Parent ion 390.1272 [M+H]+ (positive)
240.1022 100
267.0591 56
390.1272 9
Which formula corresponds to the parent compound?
C22H19N3O2S
Any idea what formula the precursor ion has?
C22H20N3O2S+
RDBE:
15
Give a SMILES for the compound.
COc1ccccc1-c1nc(=Nc2ccccc2)sn1-c1ccccc1OC
Instrument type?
Orbitrap ID-X
CE:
NCE 20%
